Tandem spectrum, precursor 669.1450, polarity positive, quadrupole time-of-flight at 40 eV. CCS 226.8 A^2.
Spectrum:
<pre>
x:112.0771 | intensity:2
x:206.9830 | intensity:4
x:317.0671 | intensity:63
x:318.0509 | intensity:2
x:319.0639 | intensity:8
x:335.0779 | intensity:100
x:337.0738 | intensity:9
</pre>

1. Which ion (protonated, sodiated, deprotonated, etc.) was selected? [2M+H]+
2. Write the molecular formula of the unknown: C14H14ClF3N2O2
3. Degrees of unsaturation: 7
4. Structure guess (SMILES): O=C1CCCC(CNC(=O)c2ccc(Cl)c(C(F)(F)F)c2)N1
